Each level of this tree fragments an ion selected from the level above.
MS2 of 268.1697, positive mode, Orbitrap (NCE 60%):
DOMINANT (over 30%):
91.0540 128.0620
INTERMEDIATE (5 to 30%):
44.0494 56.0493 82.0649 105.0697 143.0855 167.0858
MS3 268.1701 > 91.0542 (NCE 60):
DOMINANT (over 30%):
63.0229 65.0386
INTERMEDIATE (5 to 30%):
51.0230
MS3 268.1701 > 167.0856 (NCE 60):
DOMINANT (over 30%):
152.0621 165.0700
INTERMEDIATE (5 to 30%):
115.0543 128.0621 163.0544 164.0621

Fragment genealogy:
C18H22NO+ -(C11H15NO)-> C7H7+
C18H22NO+ -(C5H11NO)-> C13H11+
- Adduct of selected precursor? [M+H]+
- State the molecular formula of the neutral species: C18H21NO
- What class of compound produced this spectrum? Benzene and substituted derivatives / Diphenylmethanes
- Identify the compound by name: Azacyclonol
- Compound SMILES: OC(c1ccccc1)(c1ccccc1)C1CCNCC1
